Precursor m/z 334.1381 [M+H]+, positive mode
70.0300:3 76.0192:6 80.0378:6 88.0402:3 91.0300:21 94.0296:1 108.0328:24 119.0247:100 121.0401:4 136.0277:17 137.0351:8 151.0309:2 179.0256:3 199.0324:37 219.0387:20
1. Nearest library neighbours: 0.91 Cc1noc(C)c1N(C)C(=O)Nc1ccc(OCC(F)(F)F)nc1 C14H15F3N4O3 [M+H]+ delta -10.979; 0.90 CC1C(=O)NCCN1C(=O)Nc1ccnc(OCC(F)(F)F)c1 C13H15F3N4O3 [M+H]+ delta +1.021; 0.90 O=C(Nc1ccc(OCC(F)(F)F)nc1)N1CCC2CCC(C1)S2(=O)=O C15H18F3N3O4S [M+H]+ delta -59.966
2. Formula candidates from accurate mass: C17H20FN3OS (-0.9 ppm), C14H18F3N3O3 (+2.4 ppm), C20H19N3S (+2.6 ppm), C20H16FN3O (+9.3 ppm); 54 CHNOPSFCl formulas within 10 ppm
3. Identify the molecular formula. C14H18F3N3O3
4. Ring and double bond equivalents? 6
5. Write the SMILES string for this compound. CCC1COCCN1C(=O)Nc1ccnc(OCC(F)(F)F)c1
6. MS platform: Bruker timsTOF Pro 2
7. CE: 60 eV
8. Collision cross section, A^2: 177.9
